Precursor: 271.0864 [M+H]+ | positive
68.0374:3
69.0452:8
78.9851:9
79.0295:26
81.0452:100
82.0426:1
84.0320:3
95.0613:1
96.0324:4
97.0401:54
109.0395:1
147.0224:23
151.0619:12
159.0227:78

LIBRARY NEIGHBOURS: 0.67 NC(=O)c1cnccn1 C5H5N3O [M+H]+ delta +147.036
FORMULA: C10H14N4O3S
SMILES: CC(C)c1noc(Cn2ccnc2S(C)(=O)=O)n1
INSTRUMENT: Bruker timsTOF Pro 2
COLLISION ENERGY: 40 eV
CCS: 160.4
